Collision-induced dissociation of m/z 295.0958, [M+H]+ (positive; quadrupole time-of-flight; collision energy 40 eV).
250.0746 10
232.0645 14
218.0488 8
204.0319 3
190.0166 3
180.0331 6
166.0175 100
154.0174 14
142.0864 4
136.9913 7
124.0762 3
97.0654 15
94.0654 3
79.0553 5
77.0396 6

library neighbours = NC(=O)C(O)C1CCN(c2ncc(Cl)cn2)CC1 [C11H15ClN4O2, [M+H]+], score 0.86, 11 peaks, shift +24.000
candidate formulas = C13H15ClN4O2 (+0.6 ppm), C16H16F2OS (-1.6 ppm), C12H19ClO6 (+5.1 ppm), C19H12F2O (+9.9 ppm); 48 CHNOPSFCl formulas within 10 ppm
formula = C13H15ClN4O2
fragments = 232.0645 C12H11ClN3+, 166.0175 C7H5ClN3+, 97.0654 C6H9O+
groups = amide; alcohol; nitrile; pyridine; piperidine; aryl chloride
smiles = N#Cc1cnc(N2CCC(C(O)C(N)=O)CC2)c(Cl)c1
